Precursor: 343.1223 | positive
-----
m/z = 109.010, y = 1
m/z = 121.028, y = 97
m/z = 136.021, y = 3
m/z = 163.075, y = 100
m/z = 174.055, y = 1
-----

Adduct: [M+H]+
Formula: C17H18N4O2S
Fragments: 163.075 C10H11O2+, 121.028 C7H5O2+
Groups: amide; benzene ring; thiophene
Name: 4-(propan-2-yloxy)-N-{[1-(thiophen-3-yl)-1H-1,2,3-triazol-4-yl]methyl}benzamide
Smiles: CC(C)Oc1ccc(C(=O)NCc2cn(-c3ccsc3)nn2)cc1
Instrument: Orbitrap ID-X
Collision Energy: 30% (normalized)
